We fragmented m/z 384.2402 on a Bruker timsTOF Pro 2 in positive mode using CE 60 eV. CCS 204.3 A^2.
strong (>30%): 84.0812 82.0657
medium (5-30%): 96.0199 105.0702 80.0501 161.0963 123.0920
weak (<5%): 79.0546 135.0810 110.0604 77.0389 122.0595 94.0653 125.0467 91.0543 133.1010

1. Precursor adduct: [M+H]+
2. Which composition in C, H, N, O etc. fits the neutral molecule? C21H29N5O2
3. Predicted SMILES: Cc1ccc(OC2CCN(C(=O)c3cn(C4CCNCC4)nn3)CC2)cc1C
